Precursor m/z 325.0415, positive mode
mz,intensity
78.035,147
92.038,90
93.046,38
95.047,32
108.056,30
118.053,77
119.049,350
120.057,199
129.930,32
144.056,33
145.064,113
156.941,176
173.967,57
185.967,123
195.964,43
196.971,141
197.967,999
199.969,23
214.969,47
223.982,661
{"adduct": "[M+H]+", "formula": "C11H13BrN6O", "fragments": "223.982 C8H7BrN3+, 197.967 C6H5BrN3+, 196.971 C7H6BrN2+, 185.967 C5H5BrN3+, 156.941 C4H2BrN2+, 120.057 C6H6N3+, 92.038 C5H4N2+, 78.035 C5H4N+", "smiles": "c1n[nH]c(C2CC(OC)CN2c2ncc(Br)cn2)n1", "instrument": "Bruker timsTOF Pro 2", "collision_energy": "60 eV", "ccs": "160.1"}
